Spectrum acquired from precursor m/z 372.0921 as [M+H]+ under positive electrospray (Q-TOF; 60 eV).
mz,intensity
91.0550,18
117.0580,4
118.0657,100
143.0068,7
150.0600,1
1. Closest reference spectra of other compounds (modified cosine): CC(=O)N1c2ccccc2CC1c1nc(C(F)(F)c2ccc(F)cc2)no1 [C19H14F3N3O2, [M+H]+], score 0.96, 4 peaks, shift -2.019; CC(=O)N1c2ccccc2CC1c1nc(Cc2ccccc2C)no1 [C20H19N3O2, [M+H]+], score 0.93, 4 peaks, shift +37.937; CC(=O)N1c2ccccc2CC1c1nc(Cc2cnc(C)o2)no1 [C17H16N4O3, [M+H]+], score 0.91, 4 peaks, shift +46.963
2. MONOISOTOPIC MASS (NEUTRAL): 371.0837
3. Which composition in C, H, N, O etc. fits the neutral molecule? C19H15ClFN3O2
4. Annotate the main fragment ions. 143.0068 C7H5ClF+, 118.0657 C8H8N+
5. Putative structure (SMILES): CC(=O)N1c2ccccc2CC1c1nc(Cc2ccc(F)cc2Cl)no1
